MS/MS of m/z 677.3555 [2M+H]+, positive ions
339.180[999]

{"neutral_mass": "338.1743", "formula": "C19H22N4O2", "precursor_ion": "C38H45N8O4+", "fragments": "339.180 C19H23N4O2+", "instrument": "Bruker timsTOF Pro 2", "collision_energy": "20 eV", "ccs": "253.6"}
